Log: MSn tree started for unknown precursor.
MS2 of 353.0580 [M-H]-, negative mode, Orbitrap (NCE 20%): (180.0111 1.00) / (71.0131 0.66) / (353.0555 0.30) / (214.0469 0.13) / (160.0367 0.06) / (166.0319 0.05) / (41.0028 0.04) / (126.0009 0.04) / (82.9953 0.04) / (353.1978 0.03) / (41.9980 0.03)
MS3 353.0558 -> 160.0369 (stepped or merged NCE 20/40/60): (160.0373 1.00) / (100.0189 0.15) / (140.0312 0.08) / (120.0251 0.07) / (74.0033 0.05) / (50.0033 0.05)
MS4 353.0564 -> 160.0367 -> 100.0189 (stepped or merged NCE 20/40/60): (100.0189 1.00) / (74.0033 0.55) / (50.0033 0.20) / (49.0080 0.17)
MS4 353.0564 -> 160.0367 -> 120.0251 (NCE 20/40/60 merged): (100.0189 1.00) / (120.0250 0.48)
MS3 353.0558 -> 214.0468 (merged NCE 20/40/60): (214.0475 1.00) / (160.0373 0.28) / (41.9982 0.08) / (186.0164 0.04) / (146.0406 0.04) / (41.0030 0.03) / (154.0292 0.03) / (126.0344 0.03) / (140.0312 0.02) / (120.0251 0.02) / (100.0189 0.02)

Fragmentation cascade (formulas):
C16H12F3N2O2S- -(C9H7NO2S)-> C7H5F3N-
{"formula": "C16H13F3N2O2S", "smiles": "N(C(=O)C1CN(C(=O)c2cccs2)C1)c1ccccc1C(F)(F)F"}
